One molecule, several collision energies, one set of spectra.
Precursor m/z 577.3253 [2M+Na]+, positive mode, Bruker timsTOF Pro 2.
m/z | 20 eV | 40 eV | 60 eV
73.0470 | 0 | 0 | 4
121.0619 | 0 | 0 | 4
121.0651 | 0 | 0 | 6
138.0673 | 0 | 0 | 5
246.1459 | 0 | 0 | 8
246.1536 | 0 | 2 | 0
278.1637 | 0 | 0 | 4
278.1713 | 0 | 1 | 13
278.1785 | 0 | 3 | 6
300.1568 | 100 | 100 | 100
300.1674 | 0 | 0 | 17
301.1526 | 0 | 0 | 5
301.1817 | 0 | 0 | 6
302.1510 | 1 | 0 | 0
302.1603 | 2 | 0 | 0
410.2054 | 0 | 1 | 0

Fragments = 300.1568 C16H23NNaO3+
Formula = C16H23NO3
Smiles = COCc1ccc(C(=O)N2CCC3(CCCCC3)C2)o1
Name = 2-[5-(methoxymethyl)furan-2-carbonyl]-2-azaspiro[4.5]decane
